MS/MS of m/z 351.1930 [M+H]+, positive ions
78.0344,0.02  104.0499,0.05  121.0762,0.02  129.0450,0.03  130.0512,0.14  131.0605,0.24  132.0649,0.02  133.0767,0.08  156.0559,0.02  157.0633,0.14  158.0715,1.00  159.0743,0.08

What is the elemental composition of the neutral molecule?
C19H22N6O
What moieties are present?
lactam, pyridine, pyrazole
Write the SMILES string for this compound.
n1ccc2nccc(NCC3CCC(=O)N(C)C3c3cnn(C)c3)c2c1
Instrument:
Bruker timsTOF Pro 2
Which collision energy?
60 eV
CCS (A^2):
186.5
